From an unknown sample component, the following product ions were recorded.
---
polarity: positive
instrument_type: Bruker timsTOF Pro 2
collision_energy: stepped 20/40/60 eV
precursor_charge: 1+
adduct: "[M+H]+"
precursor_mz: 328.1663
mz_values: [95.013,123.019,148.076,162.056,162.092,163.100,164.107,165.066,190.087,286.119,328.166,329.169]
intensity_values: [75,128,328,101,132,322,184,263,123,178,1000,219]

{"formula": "C18H21N3O3", "smiles": "CCCn1nc(C(=O)N2CCCc3cccc(OC)c32)ccc1=O", "name": "6-(8-methoxy-1,2,3,4-tetrahydroquinoline-1-carbonyl)-2-propyl-2,3-dihydropyridazin-3-one"}
